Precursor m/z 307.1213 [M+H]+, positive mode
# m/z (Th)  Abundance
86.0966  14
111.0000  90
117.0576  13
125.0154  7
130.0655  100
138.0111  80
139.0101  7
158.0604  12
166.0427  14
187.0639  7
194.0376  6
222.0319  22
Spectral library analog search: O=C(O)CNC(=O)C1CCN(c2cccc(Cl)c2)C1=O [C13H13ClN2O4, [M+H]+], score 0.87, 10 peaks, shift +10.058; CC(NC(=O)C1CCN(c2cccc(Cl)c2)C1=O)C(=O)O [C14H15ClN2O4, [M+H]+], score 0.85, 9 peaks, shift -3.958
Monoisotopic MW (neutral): 306.1135
Determine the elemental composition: C16H19ClN2O2
What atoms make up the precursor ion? C16H20ClN2O2+
Fragment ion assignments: 222.0319 C11H9ClNO2+; 166.0427 C9H9ClN+; 138.0111 C7H5ClN+; 130.0655 C9H8N+; 111.0000 C6H4Cl+
Which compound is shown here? 1-(3-chlorophenyl)-N-[(1S)-2,2-dimethylcyclopropyl]-2-oxopyrrolidine-3-carboxamide
Which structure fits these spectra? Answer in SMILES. c1ccc(N2CCC(C(=O)NC3CC3(C)C)C2=O)cc1Cl
Which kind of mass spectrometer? Bruker timsTOF Pro 2
CE: 60 eV
Collision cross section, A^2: 177.1
